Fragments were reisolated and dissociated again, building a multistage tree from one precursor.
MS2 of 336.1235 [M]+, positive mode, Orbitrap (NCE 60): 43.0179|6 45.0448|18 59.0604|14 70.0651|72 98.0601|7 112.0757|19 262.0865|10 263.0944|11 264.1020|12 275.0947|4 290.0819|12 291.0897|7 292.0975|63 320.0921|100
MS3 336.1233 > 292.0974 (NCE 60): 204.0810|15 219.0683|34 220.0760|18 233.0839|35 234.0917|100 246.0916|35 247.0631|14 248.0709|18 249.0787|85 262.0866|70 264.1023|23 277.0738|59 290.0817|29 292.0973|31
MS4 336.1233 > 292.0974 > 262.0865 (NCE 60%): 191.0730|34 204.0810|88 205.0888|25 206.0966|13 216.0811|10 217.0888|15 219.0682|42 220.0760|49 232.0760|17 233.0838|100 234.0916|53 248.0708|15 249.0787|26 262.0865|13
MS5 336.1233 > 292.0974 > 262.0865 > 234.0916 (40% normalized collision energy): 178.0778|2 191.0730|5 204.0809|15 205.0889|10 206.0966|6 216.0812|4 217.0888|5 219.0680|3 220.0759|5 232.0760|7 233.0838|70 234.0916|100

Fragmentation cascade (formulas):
C20H18NO4+ -(C2H4O)-> C18H14NO3+ -(CH2O)-> C17H12NO2+ -(CO)-> C16H12NO+
Q: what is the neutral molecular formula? C20H18NO4+. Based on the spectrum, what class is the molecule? Alkaloids and derivatives > Protoberberine alkaloids and derivatives. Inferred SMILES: COc1cc2c(cc1OC)-c1cc3ccc4c(c3c[n+]1CC2)OCO4. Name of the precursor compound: Epiberberine. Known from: Coptis chinensis, Corydalis yanhusuo and others.
